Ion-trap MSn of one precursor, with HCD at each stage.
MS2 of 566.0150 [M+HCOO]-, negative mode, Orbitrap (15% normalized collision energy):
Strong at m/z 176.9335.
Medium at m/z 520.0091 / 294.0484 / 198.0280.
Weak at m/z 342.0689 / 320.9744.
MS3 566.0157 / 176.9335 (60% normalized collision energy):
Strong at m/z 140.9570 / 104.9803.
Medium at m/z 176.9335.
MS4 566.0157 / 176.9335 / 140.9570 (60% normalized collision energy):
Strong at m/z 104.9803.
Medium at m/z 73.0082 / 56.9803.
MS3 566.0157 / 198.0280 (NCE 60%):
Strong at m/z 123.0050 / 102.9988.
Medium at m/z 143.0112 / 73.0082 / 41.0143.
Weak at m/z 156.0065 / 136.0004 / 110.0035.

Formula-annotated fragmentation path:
C21H17Cl2F3N3O6S-, minus C15H14F3N3O6 gives C6H3Cl2S-, minus ClH gives C6H2ClS-
C21H17Cl2F3N3O6S-, minus C13H14Cl2O6S gives C8H3F3N3-
Empirical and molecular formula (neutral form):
C20H16Cl2F3N3O4S
Please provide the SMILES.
OCC1OC(Sc2ccc(Cl)c(Cl)c2)C(O)C(n2cc(-c3cc(F)c(F)c(F)c3)nn2)C1O
